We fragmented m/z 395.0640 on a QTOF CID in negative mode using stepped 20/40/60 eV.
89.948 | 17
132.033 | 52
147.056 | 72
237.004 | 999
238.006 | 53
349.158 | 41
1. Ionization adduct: [M-H]-
2. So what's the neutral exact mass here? 396.0715
3. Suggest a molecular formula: C19H16N4O2S2
4. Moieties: methoxy; aniline nitrogen; thioether; benzene ring
5. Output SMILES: COc1cccc(Nc2nnc(SCc3ncc(-c4ccccc4)o3)s2)c1
